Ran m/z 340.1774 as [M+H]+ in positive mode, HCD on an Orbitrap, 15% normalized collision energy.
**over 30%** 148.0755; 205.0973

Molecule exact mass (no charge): 339.1695
Best-matching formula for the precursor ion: C18H22N5O2+
Interpreted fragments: 148.0755 C9H10NO+
Composition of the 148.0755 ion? C9H10NO+
Single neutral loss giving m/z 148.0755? C9H12N4O
Chemical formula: C18H21N5O2
What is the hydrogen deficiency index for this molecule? 11
Predicted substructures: amide, aniline nitrogen, benzene ring
Annotated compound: 4-(dimethylamino)-N-((3-(1-ethyl-1H-pyrrol-2-yl)-1,2,4-oxadiazol-5-yl)methyl)benzamide
Structure, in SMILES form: c1ccc(-c2noc(CNC(=O)c3ccc(N(C)C)cc3)n2)n1CC
